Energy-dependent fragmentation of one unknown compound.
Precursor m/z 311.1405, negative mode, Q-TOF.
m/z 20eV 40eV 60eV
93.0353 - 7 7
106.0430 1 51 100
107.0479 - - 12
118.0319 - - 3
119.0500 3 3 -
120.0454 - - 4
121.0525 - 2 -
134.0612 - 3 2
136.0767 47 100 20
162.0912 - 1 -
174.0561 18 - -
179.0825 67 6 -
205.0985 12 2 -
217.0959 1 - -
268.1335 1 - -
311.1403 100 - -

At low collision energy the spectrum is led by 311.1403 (C18H19N2O3-); at high energy, 106.0430 (C7H6O-) takes over.
{"adduct": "[M-H]-", "fragments": "205.0985 C11H13N2O2-; 179.0825 C9H11N2O2-; 174.0561 C10H8NO2-; 136.0767 C8H10NO-; 106.0430 C7H6O-", "formula": "C18H20N2O3", "smiles": "CN(Cc1cccc(O)c1)C(=O)NCC1Cc2ccccc2O1"}
